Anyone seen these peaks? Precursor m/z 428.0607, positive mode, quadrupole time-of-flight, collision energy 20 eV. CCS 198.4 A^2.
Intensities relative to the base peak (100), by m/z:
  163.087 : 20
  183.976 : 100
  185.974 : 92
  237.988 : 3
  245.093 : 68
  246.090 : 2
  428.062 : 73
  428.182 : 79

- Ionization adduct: [M+H]+
- Formula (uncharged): C20H18BrN3O3
- SMILES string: c1ccc(Br)c(N2CC(C(=O)Nc3ccc4c(c3)CCC(=O)N4)CC2=O)c1
- Compound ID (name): 1-(2-bromophenyl)-5-oxo-N-(2-oxo-1,2,3,4-tetrahydroquinolin-6-yl)pyrrolidine-3-carboxamide
